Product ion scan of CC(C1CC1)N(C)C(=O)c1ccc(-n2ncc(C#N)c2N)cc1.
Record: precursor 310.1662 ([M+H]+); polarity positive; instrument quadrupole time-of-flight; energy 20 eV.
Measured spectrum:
mass = 69.070, h = 9, assignment = C5H9+; mass = 185.083, h = 4, assignment = C10H9N4+; mass = 211.062, h = 71, assignment = C11H7N4O+; mass = 242.104, h = 100, assignment = C12H12N5O+; mass = 310.167, h = 49, assignment = C17H20N5O+
Collision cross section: 182.8
